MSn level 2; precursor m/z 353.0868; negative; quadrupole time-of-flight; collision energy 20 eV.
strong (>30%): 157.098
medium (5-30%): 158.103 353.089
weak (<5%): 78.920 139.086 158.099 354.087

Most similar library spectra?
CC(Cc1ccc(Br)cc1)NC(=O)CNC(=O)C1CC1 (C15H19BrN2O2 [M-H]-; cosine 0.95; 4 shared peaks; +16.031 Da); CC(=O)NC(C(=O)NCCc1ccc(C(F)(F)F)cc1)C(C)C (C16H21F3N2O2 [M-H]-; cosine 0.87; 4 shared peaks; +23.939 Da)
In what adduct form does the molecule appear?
[M-H]-
Neutral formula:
C16H23BrN2O2
Diagnostic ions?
78.920 = bromide
Structural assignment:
CC(Cc1ccc(Br)cc1)NC(=O)CNC(=O)C(C)(C)C
